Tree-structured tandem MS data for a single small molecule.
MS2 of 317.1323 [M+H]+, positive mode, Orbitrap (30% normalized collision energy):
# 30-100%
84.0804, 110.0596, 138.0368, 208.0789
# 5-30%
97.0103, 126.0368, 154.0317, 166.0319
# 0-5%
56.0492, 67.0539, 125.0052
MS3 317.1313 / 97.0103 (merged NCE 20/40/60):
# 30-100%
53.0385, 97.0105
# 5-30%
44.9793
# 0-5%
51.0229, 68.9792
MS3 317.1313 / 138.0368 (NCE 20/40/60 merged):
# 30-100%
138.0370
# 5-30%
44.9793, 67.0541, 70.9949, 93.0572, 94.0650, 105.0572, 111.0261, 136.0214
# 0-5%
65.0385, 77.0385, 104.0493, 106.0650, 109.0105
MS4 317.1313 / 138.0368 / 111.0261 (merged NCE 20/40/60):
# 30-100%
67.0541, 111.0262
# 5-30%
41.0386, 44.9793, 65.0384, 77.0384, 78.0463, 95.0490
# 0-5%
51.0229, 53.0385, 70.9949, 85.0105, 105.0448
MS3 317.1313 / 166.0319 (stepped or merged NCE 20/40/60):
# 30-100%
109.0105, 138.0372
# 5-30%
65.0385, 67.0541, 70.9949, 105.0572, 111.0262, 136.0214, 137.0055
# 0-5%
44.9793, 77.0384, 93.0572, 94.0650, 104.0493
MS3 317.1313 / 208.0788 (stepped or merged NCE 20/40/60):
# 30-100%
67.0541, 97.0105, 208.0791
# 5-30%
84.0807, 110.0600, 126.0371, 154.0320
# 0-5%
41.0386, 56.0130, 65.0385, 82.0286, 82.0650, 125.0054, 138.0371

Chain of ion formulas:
C17H21N2O2S+, minus C12H16N2O2 gives C5H5S+
C17H21N2O2S+, minus C10H13NO2 gives C7H8NS+, minus CHN gives C6H7S+
C17H21N2O2S+, minus C9H13NO gives C8H8NOS+
C17H21N2O2S+, minus C6H7NO gives C11H14NOS+
Which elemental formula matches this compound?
C17H20N2O2S
Identify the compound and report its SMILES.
Cc1cccc(OC2CCN(C(=O)Cc3cccs3)CC2)n1
